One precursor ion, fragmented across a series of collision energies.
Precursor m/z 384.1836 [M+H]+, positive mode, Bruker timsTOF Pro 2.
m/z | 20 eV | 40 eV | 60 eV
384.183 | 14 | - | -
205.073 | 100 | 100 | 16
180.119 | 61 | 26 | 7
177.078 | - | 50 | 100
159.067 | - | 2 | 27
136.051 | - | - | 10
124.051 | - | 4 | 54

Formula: C20H22FN5O2
Propose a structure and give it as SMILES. c1cc(F)ccc1C1CCN(C(=O)CCc2nc3c(cnn3C)c(=O)[nH]2)CC1
Q: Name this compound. 6-{3-[4-(4-fluorophenyl)piperidin-1-yl]-3-oxopropyl}-1-methyl-1H,4H,5H-pyrazolo[3,4-d]pyrimidin-4-one
